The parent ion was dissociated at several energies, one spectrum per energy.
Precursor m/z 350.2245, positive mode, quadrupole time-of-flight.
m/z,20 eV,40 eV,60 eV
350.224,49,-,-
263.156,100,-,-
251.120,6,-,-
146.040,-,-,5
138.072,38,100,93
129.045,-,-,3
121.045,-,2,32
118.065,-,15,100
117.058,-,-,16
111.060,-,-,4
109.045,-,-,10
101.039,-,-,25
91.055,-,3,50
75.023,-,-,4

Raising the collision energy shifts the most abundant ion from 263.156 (C15H20FN2O+) to 118.065 (C8H8N+).
Which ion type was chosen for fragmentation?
[M+H]+
Note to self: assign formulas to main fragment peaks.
263.156 C15H20FN2O+; 138.072 C8H9FN+; 121.045 C8H6F+; 118.065 C8H8N+; 117.058 C8H7N+; 109.045 C7H6F+; 101.039 C8H5+; 91.055 C7H7+
Anyone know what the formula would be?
C19H28FN3O2
Inferred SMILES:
O=C(NCC(c1ccc(F)cc1)N1CCOCC1)NC1CCCCC1
Common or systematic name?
3-cyclohexyl-1-[2-(4-fluorophenyl)-2-(morpholin-4-yl)ethyl]urea
